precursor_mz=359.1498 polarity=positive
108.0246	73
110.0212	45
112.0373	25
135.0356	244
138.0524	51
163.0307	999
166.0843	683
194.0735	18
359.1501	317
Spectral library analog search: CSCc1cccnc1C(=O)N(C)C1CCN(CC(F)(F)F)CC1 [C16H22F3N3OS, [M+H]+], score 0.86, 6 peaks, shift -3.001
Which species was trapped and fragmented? [M+H]+
Anyone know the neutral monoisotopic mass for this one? 358.1417
Which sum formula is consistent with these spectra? C16H18F4N4O
SMILES: c1cc(C(=O)N(C)C2CCN(CC(F)(F)F)CC2)c(F)c2nc[nH]c12
Proposed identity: 4-fluoro-N-methyl-N-[1-(2,2,2-trifluoroethyl)piperidin-4-yl]-1H-1,3-benzodiazole-5-carboxamide
Which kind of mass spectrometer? Bruker timsTOF Pro 2
Which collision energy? stepped 20/40/60 eV
Collision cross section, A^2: 177.6
